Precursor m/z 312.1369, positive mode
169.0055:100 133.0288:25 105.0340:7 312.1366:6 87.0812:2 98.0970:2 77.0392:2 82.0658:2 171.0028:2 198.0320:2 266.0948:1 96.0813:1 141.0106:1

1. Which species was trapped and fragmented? [M+H]+
2. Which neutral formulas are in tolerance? C17H17F4N (-0.3 ppm), C16H22ClNO3 (+2.6 ppm), C14H24ClF2NS (+3.3 ppm), C10H17N9OS (+6.3 ppm), C19H18FNO2 (-8.1 ppm); 34 CHNOPSFCl formulas within 10 ppm
3. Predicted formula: C16H22ClNO3
4. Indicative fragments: 105.0340 = benzoyl
5. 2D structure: c1ccc(C(=O)O)c(Cl)c1CN1CCC(C)(OCC)CC1
6. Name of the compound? 2-chloro-3-[(4-ethoxy-4-methylpiperidin-1-yl)methyl]benzoic acid
7. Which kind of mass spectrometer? Bruker timsTOF Pro 2
8. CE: 40 eV
9. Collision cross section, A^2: 174.2
